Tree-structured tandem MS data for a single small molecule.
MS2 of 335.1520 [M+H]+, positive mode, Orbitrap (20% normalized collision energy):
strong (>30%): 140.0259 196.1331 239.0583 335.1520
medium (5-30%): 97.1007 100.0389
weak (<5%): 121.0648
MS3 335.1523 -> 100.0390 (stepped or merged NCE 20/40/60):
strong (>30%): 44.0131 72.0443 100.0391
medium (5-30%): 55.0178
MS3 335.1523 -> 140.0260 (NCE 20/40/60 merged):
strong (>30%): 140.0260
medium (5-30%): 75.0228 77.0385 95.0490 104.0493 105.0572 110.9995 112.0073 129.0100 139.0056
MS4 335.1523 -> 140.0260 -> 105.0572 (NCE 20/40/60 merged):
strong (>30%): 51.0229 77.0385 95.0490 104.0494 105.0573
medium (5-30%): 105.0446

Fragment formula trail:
C18H24ClN2O2+ -(C14H18ClN)-> C4H6NO2+
C18H24ClN2O2+ -(C11H17NO2)-> C7H7ClN+ -(Cl)-> C7H7N+
FORMULA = C18H23ClN2O2
SMILES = c1cc(N2CC(C(=O)NC3CCC(C)CC3)CC2=O)ccc1Cl
